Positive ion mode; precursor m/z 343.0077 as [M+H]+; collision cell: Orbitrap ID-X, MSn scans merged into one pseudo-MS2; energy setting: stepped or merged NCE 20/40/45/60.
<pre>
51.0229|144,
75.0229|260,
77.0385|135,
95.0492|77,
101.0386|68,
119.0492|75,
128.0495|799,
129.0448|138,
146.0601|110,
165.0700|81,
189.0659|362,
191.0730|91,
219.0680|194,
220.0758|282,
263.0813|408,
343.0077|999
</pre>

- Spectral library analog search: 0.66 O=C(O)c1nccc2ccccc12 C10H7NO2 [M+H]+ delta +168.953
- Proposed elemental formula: C16H11BrN2O2
- Main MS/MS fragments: 263.0813 C16H11N2O2+; 189.0659 C10H9N2O2+; 128.0495 C9H6N+
- In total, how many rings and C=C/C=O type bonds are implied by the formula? 12
- Proposed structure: NC(=O)c1cc(Oc2ccc(Br)cc2)nc2ccccc12
- Putative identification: 2-(4-bromophenoxy)quinoline-4-carboxamide
